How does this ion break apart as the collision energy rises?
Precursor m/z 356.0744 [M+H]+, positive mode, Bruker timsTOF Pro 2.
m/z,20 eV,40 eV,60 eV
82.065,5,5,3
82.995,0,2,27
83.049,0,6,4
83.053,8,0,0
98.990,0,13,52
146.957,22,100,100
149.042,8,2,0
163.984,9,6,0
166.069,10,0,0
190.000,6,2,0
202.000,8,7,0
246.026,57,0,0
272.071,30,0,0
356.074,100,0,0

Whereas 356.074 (C14H18N3O4S2+) is the most intense fragment under gentle conditions, 146.957 (C4H3O2S2+) prevails under harsh ones.
Annotate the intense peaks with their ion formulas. 272.071 C10H14N3O4S+; 246.026 C9H12NO3S2+; 146.957 C4H3O2S2+; 82.995 C4H3S+. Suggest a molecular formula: C14H17N3O4S2. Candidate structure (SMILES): O=S(=O)(NCC1CCC(c2nc(C3CC3)no2)O1)c1cccs1.
